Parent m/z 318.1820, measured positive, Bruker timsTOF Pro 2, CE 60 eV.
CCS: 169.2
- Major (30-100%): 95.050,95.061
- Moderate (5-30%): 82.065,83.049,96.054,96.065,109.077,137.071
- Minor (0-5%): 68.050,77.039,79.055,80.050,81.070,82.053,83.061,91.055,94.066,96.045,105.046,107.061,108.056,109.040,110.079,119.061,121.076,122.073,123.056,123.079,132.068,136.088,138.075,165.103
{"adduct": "[M+H]+", "formula": "C17H23N3O3", "smiles": "Cc1ccc(CCC(=O)NC2CCCOC2c2cnn(C)c2)o1", "name": "N-[(2R,3S)-2-(1-methyl-1H-pyrazol-4-yl)oxan-3-yl]-3-(5-methylfuran-2-yl)propanamide"}
